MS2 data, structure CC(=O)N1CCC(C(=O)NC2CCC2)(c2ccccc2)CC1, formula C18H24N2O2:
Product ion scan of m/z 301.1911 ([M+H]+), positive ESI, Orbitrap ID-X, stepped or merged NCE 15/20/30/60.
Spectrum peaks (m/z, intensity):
42.034; 4 "C2H4N+" / 43.018; 4 "C2H3O+" / 56.049; 10 "C3H6N+" / 72.044; 11 "C3H6NO+" / 91.054; 2 "C7H7+" / 128.062; 10 "C10H8+" /
131.085; 5 "C10H11+" / 143.085; 12 "C11H11+" / 160.112; 5 "C11H14N+" / 202.123; 100 "C13H16NO+" / 301.191; 53 "C18H25N2O2+"
